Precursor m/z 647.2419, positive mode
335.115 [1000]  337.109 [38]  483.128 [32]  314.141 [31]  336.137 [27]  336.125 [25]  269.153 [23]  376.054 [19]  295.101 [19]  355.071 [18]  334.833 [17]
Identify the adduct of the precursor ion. [2M+Na]+
Provide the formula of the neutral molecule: C13H20N4O3S
Give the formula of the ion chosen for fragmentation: C26H40N8NaO6S2+
Determine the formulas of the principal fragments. 335.115 C13H20N4NaO3S+
Instrument: Bruker timsTOF Pro 2
Which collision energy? 20/40/60 eV combined
Collision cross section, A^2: 237.9
